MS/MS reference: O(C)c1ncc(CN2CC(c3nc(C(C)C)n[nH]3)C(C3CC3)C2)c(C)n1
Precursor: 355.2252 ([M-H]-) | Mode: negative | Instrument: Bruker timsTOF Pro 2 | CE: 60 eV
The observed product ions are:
s, >30%: [176.120 [C10H14N3-]]
m, 5-30%: [136.088 [C7H10N3-] / 149.096 / 160.089 [C9H10N3-] / 219.161 [C12H19N4-] / 219.167]
w, <5%: [77.041 [C6H5-] / 108.056 [C5H6N3-] / 123.078 / 161.099 / 174.103 [C10H12N3-] / 217.147 [C12H17N4-]]
